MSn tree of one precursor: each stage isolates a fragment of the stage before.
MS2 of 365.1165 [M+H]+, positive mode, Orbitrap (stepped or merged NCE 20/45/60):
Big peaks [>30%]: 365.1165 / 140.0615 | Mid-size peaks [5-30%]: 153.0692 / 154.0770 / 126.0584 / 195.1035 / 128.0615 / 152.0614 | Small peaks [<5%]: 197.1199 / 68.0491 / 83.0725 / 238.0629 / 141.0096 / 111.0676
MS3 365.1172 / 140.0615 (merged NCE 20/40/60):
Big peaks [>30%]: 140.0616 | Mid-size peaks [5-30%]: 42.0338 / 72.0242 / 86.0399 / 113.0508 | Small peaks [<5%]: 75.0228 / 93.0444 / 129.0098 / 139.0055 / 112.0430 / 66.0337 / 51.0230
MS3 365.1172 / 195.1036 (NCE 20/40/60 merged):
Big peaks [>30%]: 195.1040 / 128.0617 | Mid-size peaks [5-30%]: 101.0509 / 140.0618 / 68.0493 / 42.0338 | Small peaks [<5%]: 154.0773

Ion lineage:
C17H19ClFN4O2+, minus C11H12ClNO2 gives C6H7FN3+
C17H19ClFN4O2+, minus C8H7ClO2 gives C9H12FN4+
{"formula": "C17H18ClFN4O2", "name": "2-(3-chlorophenoxy)-1-[4-(5-fluoro-6-methylpyrimidin-4-yl)piperazin-1-yl]ethan-1-one", "smiles": "Cc1ncnc(N2CCN(C(=O)COc3cccc(Cl)c3)CC2)c1F"}
